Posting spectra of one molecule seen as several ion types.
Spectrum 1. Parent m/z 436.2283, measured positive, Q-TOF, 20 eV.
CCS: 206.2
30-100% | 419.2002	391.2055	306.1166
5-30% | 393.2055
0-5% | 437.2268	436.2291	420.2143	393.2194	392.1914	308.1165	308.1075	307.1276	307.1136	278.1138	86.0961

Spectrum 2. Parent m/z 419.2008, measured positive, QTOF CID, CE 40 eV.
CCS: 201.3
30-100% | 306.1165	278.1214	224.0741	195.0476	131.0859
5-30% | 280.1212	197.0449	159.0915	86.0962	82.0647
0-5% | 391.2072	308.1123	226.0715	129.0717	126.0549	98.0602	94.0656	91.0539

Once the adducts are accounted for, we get 435.2210 from 436.2283 as [M+H]+; 435.2201 from 419.2008 as [M+H-NH3]+.
FORMULA	C22H33N3O4S
FRAGMENTS	from the [M+H-NH3]+ precursor, 306.1165 C16H20NO3S+; 278.1214 C15H20NO2S+; 224.0741 C11H14NO2S+; 195.0476 C10H11O2S+; 131.0859 C10H11+
SMILES	CC(C)(C)C(NC(=O)C1CCN(S(=O)(=O)c2ccc3c(c2)CCCC3)CC1)C(N)=O
